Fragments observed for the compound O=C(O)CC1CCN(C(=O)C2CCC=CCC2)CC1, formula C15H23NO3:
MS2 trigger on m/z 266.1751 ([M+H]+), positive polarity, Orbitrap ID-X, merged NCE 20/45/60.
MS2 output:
67.0539; 155 (C5H7+) / 81.0696; 242 (C6H9+) / 82.0648; 238 (C5H8N+) / 85.0645; 221 (C5H9O+) /
95.0853; 170 (C7H11+) / 152.0705; 138 (C8H10NO2+) / 266.1748; 999 (C15H24NO3+)
